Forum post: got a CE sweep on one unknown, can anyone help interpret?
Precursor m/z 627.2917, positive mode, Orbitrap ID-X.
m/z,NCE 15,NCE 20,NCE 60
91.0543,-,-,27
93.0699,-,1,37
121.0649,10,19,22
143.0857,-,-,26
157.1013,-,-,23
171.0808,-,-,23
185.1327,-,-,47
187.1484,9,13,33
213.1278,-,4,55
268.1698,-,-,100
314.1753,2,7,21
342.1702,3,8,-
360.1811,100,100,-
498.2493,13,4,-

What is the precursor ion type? [M+H-H2O]+. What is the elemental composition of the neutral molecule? C33H44N2O11. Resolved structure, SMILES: CC=CC=CC=CC(=O)OC1C(NC(CCC(=O)O)C(=O)O)C2=C(C(=O)N(C(CCC(=O)O)C(=O)O)C2)C2(C)CCCC(C)(C)C12.
